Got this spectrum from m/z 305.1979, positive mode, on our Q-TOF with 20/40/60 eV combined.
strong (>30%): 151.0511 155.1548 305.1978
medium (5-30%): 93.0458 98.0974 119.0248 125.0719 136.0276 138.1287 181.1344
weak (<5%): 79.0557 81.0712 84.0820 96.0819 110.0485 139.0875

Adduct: [M+H]+
Formula: C16H24N4O2
Smiles: COc1cc(NC(=O)NCC2CCCCN2C2CC2)ccn1
